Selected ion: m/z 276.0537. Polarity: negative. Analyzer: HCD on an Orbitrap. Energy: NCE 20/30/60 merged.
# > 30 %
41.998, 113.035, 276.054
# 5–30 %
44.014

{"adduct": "[M-H]-", "neutral_mass": "277.0618", "formula": "C13H12ClN3O2", "class": "Organoheterocyclic compounds > Azolidines > Imidazolidines", "smiles": "C(c1c[nH]c2c(Cl)cccc12)C1NC(=O)N(C)C1=O", "name": "Necrostatin 2"}
